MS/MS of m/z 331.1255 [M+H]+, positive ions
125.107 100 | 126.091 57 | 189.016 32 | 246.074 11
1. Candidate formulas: C10H18ClF3N6O (-0.1 ppm), C14H28Cl2O2S (-1.5 ppm), C15H17F3N2O3 (-2.7 ppm), C10H23FN4O3S2 (-4.1 ppm); 35 CHNOPSFCl formulas within 5 ppm
2. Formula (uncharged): C15H17F3N2O3
3. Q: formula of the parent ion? C15H18F3N2O3+
4. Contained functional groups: amide, lactam, benzene ring, trifluoromethyl
5. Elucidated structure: CC(CN1CCCC1=O)NC(=O)c1ccc(OC(F)(F)F)cc1
6. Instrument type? Orbitrap ID-X
7. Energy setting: 30% (normalized)
